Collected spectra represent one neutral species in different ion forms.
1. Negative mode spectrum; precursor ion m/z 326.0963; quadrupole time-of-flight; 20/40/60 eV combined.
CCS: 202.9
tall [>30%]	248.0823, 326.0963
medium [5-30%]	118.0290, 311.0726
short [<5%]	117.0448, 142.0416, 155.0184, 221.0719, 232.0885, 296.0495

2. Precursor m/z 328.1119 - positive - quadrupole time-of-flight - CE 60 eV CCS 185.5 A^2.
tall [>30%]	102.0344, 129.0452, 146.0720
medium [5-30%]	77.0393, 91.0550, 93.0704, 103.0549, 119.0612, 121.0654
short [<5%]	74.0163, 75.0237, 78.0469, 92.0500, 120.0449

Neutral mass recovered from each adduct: 327.1036 from 326.0963 as [M-H]-; 327.1046 from 328.1119 as [M+H]+.
Formula: C17H17N3O2S
Fragments: from the [M-H]- precursor, 311.0726 C16H13N3O2S-; 142.0416 C8H4N3-
Name: N-[1-(4-methanesulfonylphenyl)ethyl]quinazolin-4-amine
Smiles: CC(Nc1ncnc2ccccc12)c1ccc(S(C)(=O)=O)cc1
